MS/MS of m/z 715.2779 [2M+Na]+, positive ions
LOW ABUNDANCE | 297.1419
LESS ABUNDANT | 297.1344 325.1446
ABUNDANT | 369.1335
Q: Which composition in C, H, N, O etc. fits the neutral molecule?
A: C17H19FN4O3
Q: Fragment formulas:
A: 369.1335 C17H19FN4NaO3+
Q: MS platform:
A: Bruker timsTOF Pro 2
Q: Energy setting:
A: 20 eV
Q: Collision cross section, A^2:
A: 262.1
